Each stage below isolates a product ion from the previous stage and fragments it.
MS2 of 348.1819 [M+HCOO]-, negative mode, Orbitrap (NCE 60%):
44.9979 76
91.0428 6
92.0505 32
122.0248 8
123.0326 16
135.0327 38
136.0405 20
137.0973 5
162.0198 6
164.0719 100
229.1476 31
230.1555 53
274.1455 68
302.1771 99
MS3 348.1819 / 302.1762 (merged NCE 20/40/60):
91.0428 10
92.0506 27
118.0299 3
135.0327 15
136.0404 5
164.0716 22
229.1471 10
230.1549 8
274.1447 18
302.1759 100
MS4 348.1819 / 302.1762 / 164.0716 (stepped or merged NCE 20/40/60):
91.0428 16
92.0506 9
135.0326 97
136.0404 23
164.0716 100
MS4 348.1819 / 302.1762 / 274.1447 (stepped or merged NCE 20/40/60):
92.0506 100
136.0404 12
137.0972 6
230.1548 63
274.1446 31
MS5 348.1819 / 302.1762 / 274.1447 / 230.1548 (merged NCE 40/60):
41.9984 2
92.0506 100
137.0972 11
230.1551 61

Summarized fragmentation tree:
C19H26NO5-, minus CH2O2 gives C18H24NO3-, minus C9H14O gives C9H10NO2-
C19H26NO5-, minus CH2O2 gives C18H24NO3-, minus C2H4 gives C16H20NO3-, minus CO2 gives C15H20NO-
Which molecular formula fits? C18H25NO3
Output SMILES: CCOC(=O)c1ccc(NC(=O)CCC2CCCCC2)cc1
